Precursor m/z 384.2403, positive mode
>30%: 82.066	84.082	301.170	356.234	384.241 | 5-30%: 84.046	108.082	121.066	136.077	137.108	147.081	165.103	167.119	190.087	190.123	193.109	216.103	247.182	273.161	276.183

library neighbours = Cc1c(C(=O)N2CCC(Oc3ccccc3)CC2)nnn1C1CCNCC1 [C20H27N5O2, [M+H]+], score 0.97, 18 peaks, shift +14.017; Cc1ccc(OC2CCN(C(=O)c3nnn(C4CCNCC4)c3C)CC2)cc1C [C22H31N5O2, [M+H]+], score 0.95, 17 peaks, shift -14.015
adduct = [M+H]+
candidate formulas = C13H31ClFN9O (+1.6 ppm), C21H29N5O2 (+2.3 ppm), C16H29F4N5O (+5.7 ppm); 35 CHNOPSFCl formulas within 10 ppm
formula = C21H29N5O2
precursor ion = C21H30N5O2+
fragments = 190.087 C11H12NO2+, 147.081 C10H11O+, 84.082 C5H10N+, 84.046 C4H6NO+, 82.066 C5H8N+
diagnostic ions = 84.082 = tetrahydropyridinium (piperidine type)
groups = amide, secondary amine, benzene ring, piperidine
smiles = Cc1ccc(OC2CCN(C(=O)c3nnn(C4CCNCC4)c3C)CC2)cc1
instrument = Bruker timsTOF Pro 2
collision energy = 20/40/60 eV combined
ccs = 214.7
